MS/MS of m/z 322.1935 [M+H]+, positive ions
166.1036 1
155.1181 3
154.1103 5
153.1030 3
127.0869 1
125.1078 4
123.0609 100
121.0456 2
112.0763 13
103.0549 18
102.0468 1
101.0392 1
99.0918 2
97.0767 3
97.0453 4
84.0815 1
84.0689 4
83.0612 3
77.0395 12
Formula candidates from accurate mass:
C17H24FN3O2 (+3.0 ppm), C17H27N3OS (-3.9 ppm), C12H27N5O3S (+8.6 ppm); 19 CHNOPSFCl formulas within 10 ppm
Predicted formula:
C17H24FN3O2
Functional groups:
amide, tertiary amine, benzene ring, piperazine, aryl fluoride
SMILES:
Cc1ccc(F)c(CN2CCN(C3(C(N)=O)CCOC3)CC2)c1
MS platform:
Bruker timsTOF Pro 2
Collision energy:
60 eV
CCS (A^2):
171.9
